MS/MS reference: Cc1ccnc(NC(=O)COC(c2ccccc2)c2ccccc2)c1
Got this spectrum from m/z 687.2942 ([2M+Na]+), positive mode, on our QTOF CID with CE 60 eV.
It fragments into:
297.139|36, 188.056|32 <C8H9N2NaO2+>,
167.085|100 <C13H11+>, 157.039|29 <C9H5N2O+>,
131.058|37 <C6H8N2Na+>, 77.997|4
Ion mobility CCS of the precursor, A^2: 283.1
